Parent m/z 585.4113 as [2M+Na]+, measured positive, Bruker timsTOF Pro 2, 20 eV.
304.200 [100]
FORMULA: C15H27N3O2
PRECURSOR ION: C30H54N6NaO4+
FRAGMENTS: 304.200 C15H27N3NaO2+
